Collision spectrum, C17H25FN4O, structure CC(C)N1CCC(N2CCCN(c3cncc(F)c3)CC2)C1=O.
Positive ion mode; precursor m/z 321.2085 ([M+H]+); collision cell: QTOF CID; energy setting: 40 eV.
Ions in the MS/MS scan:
72.0811 (542)[C4H10N+] 84.0810 (357)[C5H10N+] 86.0967 (560)[C5H12N+] 98.0965 (120)[C6H12N+] 125.0512 (440)[C6H6FN2+] 127.1236 (77)[C7H15N2+] 139.0667 (140)[C7H8FN2+] 151.0673 (153)[C8H8FN2+] 153.0825 (791)[C8H10FN2+] 155.1178 (142)[C8H15N2O+] 155.1546 (185)[C9H19N2+] 165.0822 (172)[C9H10FN2+] 167.0858 (68) 169.1334 (184)[C9H17N2O+] 179.0980 (76)[C10H12FN2+] 183.1491 (396)[C10H19N2O+] 193.1010 (107) 194.1092 (179)[C10H13FN3+] 222.1406 (999)[C12H17FN3+] 321.2088 (69)[C17H26FN4O+]
CCS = 173.8
